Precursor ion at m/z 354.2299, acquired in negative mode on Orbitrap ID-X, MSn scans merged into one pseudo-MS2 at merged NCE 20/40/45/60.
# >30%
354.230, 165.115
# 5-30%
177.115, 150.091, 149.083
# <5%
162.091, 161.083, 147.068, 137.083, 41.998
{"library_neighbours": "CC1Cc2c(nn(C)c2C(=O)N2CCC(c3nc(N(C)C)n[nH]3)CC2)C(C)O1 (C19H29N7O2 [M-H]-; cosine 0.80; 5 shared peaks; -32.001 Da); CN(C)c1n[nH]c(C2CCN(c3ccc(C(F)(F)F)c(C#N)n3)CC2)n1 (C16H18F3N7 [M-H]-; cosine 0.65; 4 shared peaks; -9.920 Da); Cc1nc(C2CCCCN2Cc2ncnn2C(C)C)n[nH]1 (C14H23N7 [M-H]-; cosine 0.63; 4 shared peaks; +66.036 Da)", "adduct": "[M-H]-", "formula": "C20H29N5O", "precursor_ion": "C20H28N5O-", "fragments": "177.115 C9H13N4-; 165.115 C8H13N4-; 150.091 C7H10N4-; 149.083 C7H9N4-; 41.998 CNO-", "smiles": "Cc1ccc(C(C)(C)C(=O)N2CCC(c3nc(N(C)C)n[nH]3)CC2)cc1"}
